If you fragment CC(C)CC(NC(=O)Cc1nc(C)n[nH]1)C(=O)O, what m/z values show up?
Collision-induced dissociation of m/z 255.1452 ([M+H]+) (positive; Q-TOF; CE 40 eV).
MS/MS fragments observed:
above 30% of base peak | 96.0562	124.0512
5-30% | 86.0975	123.0673
CCS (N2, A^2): 164.9
